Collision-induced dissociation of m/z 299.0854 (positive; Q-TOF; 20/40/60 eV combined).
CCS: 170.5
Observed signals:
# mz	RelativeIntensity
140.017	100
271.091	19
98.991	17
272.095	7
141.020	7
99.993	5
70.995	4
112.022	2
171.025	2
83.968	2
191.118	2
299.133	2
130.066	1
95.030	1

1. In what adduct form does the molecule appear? [M+H-NH3]+
2. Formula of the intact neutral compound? C16H17N3O2S
3. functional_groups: amide, benzene ring, thiazole
4. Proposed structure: Cc1nc(C(=O)N2Cc3ccccc3CC2C(N)=O)c(C)s1
5. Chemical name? (3S)-2-(2,5-dimethyl-1,3-thiazole-4-carbonyl)-1,2,3,4-tetrahydroisoquinoline-3-carboxamide
